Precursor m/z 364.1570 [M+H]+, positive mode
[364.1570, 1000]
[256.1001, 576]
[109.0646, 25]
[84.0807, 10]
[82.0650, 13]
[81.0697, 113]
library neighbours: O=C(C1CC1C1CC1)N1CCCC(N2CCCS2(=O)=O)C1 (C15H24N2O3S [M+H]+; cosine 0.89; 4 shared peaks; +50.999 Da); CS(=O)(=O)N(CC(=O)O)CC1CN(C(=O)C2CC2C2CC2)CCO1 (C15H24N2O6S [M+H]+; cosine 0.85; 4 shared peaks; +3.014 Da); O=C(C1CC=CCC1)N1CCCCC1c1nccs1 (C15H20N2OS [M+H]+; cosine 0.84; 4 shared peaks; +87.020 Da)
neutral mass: 363.1504
formula: C19H25NO4S
fragments: 256.1001 C12H18NO3S+, 81.0697 C6H9+
rdbe: 8
smiles: COc1ccc(S(=O)(=O)C2CCN(C(=O)C3CC=CCC3)CC2)cc1
instrument: Orbitrap ID-X
collision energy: NCE 20%
